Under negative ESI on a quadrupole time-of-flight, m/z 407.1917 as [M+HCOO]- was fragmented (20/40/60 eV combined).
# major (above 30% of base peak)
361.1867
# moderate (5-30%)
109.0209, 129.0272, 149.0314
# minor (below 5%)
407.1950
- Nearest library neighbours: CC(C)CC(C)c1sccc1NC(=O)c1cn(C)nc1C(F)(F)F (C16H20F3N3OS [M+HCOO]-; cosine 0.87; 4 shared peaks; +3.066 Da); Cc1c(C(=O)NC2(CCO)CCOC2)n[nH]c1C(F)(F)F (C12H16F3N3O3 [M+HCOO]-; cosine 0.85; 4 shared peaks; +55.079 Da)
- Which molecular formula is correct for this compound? C16H25F3N4O2
- Fragmentation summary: 361.1867 C16H24F3N4O2-; 129.0272 C5H3F2N2-; 109.0209 C5H2FN2-
- Sum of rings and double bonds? 5
- Give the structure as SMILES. FC(F)(F)Cn1cc(C(=O)NCC(CC(C)C)N2CCOCC2)cn1
